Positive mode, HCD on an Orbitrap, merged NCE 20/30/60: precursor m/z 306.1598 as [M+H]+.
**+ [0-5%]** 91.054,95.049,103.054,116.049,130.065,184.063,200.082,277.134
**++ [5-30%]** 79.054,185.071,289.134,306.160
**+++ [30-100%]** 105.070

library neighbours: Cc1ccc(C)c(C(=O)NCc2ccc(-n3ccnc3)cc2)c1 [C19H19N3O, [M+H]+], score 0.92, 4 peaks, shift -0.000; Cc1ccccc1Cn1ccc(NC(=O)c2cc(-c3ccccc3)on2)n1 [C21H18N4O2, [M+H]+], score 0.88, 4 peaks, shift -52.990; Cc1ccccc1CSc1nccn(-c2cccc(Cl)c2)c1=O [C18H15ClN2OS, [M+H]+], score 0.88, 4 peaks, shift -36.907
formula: C19H19N3O
fragments: 289.134 C19H17N2O+, 185.071 C11H9N2O+, 105.070 C8H9+, 103.054 C8H7+, 79.054 C6H7+
smiles: Cc1ccc(CNCc2cccc(Oc3ncccn3)c2)cc1
